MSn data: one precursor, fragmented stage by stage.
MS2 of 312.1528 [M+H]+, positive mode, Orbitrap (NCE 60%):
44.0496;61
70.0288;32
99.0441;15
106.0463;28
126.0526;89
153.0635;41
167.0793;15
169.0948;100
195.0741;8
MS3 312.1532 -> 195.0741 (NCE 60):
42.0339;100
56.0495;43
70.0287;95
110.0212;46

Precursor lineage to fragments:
C12H21F3N3O3+ -(C5H11NO2)-> C7H10F3N2O+
Q: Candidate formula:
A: C12H20F3N3O3
Q: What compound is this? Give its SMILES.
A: O=C(NCC1COCCO1)N1CCN(CC(F)(F)F)CC1
